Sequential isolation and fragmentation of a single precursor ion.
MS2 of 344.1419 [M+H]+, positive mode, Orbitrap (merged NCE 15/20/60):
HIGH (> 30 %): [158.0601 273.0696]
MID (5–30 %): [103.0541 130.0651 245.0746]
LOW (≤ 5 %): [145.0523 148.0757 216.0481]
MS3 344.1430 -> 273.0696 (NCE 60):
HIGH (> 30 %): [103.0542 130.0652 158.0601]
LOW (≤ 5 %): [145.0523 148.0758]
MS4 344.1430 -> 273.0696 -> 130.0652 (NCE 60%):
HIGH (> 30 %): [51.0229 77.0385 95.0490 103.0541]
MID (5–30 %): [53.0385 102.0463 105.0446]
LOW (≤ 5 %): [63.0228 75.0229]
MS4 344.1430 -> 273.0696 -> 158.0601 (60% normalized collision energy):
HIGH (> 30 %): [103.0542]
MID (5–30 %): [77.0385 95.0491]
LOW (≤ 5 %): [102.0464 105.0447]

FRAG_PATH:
C18H22N3O2S+ -(C4H9N)-> C14H13N2O2S+ -(C5H5NO2S)-> C9H8N+
C18H22N3O2S+ -(C4H9N)-> C14H13N2O2S+ -(C4H5NOS)-> C10H8NO+
1. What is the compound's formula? C18H21N3O2S
2. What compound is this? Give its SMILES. Cc1cccc2cc(C(=O)N3CSCC3C(=O)NCC3CC3)[nH]c12
